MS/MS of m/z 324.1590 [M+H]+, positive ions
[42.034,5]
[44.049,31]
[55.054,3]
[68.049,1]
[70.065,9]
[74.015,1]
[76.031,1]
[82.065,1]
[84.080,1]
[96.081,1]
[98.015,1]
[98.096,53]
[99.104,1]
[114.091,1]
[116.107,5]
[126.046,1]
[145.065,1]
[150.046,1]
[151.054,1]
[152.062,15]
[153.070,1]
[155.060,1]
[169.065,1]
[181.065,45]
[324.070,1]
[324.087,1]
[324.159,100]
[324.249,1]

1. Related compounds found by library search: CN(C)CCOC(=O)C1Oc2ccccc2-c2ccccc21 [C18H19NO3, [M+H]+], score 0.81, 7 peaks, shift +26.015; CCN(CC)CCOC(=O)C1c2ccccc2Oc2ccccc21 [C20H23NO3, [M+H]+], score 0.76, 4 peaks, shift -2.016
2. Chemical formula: C20H21NO3
3. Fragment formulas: 181.065 C13H9O+, 152.062 C12H8+, 116.107 C6H14NO+, 98.096 C6H12N+, 70.065 C4H8N+, 44.049 C2H6N+, 42.034 C2H4N+
4. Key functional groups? ester, tertiary amine, benzene ring, piperidine
5. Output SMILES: c1ccc2c(c1)Oc1ccccc1C2C(=O)OC1CCN(C)CC1
6. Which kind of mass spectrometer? Orbitrap ID-X, MSn scans merged into one pseudo-MS2
7. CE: NCE 20/40/45/60 merged
